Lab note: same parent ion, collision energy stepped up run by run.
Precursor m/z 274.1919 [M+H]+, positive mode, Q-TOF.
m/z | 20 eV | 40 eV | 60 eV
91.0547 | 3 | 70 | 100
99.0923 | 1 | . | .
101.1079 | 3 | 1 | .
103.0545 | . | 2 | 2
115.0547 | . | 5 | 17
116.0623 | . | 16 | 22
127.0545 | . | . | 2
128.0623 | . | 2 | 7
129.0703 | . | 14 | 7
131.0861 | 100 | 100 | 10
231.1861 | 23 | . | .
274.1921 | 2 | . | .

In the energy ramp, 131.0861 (C10H11+) starts as the base peak and 91.0547 (C7H7+) ends as it.
FRAGMENTS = 231.1861 C15H23N2+, 131.0861 C10H11+, 129.0703 C10H9+, 116.0623 C9H8+, 115.0547 C9H7+, 91.0547 C7H7+
FORMULA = C16H23N3O
SMILES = C(N)(=O)N1CCCN(CC(C)=Cc2ccccc2)CC1
